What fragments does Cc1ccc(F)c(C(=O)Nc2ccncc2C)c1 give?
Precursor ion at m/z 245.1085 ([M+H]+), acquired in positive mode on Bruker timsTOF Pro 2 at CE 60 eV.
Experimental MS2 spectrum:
BIG PEAKS, 30-100% | 83.029 109.045 [C7H6F+]
MID-SIZE PEAKS, 5-30% | 89.039 [C7H5+] 110.060 137.040 [C8H6FO+]
Collision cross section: 154.7
